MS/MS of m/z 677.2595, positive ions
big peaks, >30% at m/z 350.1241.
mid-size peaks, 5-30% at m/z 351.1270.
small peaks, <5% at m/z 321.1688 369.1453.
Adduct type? [2M+Na]+. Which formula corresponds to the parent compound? C15H22ClN3O3. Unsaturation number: 6. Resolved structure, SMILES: CCOC(=O)C1(C(C)C)CCN(c2cnn(C)c(=O)c2Cl)C1. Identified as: ethyl 1-(5-chloro-1-methyl-6-oxo-1,6-dihydropyridazin-4-yl)-3-(propan-2-yl)pyrrolidine-3-carboxylate. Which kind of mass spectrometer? Bruker timsTOF Pro 2. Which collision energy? 60 eV. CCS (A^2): 265.6.
